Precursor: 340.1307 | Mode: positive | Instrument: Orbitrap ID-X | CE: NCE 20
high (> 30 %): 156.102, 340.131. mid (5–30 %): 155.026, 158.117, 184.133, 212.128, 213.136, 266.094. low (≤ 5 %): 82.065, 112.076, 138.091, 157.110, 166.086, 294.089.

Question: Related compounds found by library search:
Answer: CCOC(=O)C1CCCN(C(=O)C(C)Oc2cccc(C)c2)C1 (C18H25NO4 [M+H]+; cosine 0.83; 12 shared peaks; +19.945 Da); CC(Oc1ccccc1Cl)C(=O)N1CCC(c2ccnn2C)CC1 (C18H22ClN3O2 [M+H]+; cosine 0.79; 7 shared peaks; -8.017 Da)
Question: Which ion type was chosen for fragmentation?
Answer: [M+H]+
Question: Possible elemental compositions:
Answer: C17H22ClNO4 (-0.9 ppm), C12H23Cl2N5O2 (+1.6 ppm), C12H22ClF4NO3 (+2.9 ppm), C13H23FNO6P (-3.8 ppm); 32 CHNOPSFCl formulas within 5 ppm
Question: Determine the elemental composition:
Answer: C17H22ClNO4
Question: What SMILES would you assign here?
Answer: O(c1cccc(Cl)c1)C(C)C(=O)N1CCC(C(=O)OCC)CC1
